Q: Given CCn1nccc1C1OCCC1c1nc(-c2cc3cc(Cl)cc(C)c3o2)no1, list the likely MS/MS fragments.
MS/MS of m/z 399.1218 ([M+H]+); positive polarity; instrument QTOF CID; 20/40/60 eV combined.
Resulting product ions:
m/z 69.0342 13 "C4H5O+"; 95.0610 6 "C5H7N2+"; 107.0495 6; 123.0557 27 "C6H7N2O+"; 151.0868 17 "C8H11N2O+"; 193.0977 9; 205.0166 26 "C10H6ClN2O+"; 399.1225 100 "C20H20ClN4O3+".
Collision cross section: 203.4
